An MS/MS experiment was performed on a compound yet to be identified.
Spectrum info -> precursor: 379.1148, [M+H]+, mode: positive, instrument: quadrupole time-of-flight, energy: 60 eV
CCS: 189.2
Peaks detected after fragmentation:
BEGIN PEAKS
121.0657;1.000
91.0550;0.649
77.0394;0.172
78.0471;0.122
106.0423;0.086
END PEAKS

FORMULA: C18H22N2O3S2
NAME: 2-{[(3-methoxyphenyl)methyl]sulfanyl}-5-(piperidine-1-sulfonyl)pyridine
SMILES: COc1cccc(CSc2ccc(S(=O)(=O)N3CCCCC3)cn2)c1
